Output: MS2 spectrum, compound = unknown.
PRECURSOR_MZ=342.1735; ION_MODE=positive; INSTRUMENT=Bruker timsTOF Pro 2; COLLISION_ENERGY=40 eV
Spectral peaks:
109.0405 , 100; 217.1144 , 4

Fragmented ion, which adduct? [M+H]+. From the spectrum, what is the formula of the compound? C18H20FN5O. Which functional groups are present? amide, aniline nitrogen, nitrile, benzene ring, piperidine, pyrazole, aryl fluoride. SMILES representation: Cn1cc(C(=O)NCC2CCN(c3ccc(C#N)cc3F)CC2)cn1.
